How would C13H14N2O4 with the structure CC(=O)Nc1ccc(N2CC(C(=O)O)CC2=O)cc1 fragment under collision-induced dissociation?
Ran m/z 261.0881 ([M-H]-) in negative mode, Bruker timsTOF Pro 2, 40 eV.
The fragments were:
99.008/11 [C4H3O3-]; 105.044/11 [C6H5N2-]; 106.052/8; 133.040/87 [C7H5N2O-]; 149.072/25 [C8H9N2O-]; 159.021/6 [C8H3N2O2-]; 175.051/100 [C9H7N2O2-]
Collision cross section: 189.9
